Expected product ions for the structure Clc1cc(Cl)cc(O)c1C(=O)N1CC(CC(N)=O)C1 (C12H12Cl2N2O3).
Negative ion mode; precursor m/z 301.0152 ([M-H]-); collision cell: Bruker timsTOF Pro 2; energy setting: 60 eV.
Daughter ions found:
{"mz": [89.004,124.980,160.958],
 "y": [100.0,43.5,26.2]}
